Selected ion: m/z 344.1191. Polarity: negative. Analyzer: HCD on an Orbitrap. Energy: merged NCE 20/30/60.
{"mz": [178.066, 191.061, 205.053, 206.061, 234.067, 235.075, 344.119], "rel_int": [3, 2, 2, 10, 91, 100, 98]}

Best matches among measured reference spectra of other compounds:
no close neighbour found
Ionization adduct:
[M-H]-
Give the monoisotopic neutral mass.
345.1277
Molecular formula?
C21H16FN3O
Note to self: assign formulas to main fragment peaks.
235.075 C14H9N3O-; 234.067 C14H8N3O-
What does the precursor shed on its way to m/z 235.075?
C7H6F
What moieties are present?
benzene ring, pyridine, pyrazole, aryl fluoride
Structure, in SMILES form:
Fc1ccc(COc2cccc(-c3[nH]ncc3-c3ccncc3)c2)cc1
Structure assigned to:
LolCDE-IN-1
